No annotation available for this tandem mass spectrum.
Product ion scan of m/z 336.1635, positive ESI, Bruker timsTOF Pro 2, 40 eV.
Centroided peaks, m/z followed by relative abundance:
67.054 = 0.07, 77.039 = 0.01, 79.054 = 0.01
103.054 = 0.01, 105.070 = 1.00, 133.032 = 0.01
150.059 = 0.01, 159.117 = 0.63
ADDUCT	[M+H]+
FORMULA	C18H25NO3S
RDBE	7
GROUPS	amide; benzene ring
SMILES	Cc1cccc(C2(C(=O)NCC3CCS(=O)(=O)C3)CCCC2)c1
